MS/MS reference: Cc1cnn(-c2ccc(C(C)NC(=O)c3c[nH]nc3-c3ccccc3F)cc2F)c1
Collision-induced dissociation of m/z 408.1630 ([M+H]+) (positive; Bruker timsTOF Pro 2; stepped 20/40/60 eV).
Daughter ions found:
135.058; 2 | 148.056; 4 = C9H7FN+ | 161.064; 4 | 162.071; 3 | 168.069; 2 | 176.087; 3 | 188.075; 3 | 189.046; 5 = C10H6FN2O+ | 203.098; 100 = C12H12FN2+ | 206.073; 2 = C10H9FN3O+ | 408.164; 3 = C22H20F2N5O+
Ion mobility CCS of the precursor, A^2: 201.6
